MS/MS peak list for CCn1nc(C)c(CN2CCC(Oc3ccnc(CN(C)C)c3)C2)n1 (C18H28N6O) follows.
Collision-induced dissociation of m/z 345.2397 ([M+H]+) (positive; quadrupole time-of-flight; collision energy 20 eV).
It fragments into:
193.145 (100), 124.087 (30), 345.240 (23), 153.103 (9)
Ion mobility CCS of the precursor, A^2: 187.9
